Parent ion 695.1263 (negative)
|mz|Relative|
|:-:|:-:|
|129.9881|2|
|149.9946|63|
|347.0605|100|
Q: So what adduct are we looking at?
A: [2M-H]-
Q: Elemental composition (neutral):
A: C13H12F4N4OS
Q: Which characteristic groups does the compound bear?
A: urea, benzene ring, aryl fluoride
Q: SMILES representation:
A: N(C(=O)NC(CC)c1cc(F)ccc1F)c1nnc(C(F)F)s1
Q: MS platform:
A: Bruker timsTOF Pro 2
Q: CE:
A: 20/40/60 eV combined
Q: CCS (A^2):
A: 252.8
